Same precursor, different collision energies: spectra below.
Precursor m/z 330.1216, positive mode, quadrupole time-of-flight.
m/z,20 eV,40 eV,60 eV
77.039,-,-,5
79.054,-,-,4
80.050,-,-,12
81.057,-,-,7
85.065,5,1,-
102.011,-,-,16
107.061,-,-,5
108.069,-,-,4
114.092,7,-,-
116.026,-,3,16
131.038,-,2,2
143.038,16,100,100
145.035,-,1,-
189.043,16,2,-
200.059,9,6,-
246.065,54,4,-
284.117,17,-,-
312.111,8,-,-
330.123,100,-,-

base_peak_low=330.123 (C14H21ClN3O4+); base_peak_high=143.038 (C6H8ClN2+)
ADDUCT	[M+H]+
FRAGMENTS	284.117 C13H19ClN3O2+; 246.065 C9H13ClN3O3+; 143.038 C6H8ClN2+; 80.050 C5H6N+
FORMULA	C14H20ClN3O4
SMILES	Cc1nn(CC(=O)N(CC(=O)O)C2CCOCC2)c(C)c1Cl
